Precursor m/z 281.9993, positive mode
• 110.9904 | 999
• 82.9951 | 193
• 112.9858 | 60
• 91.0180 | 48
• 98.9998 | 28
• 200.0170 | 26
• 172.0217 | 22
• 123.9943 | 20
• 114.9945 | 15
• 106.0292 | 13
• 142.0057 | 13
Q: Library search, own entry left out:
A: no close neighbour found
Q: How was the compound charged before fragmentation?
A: [M+H]+
Q: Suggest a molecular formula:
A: C12H8ClNO3S
Q: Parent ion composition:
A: C12H9ClNO3S+
Q: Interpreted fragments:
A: 110.9904 C5H3OS+, 91.0180 C6H3O+, 82.9951 C4H3S+
Q: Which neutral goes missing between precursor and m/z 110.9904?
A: C7H6ClNO2
Q: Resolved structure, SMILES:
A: OC(=O)c1ccc(Cl)c(NC(=O)c2cccs2)c1
Q: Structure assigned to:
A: 4-chloro-3-(thiophene-2-amido)benzoic acid
Q: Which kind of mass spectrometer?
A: Bruker timsTOF Pro 2
Q: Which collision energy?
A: 60 eV
Q: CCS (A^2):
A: 159.3
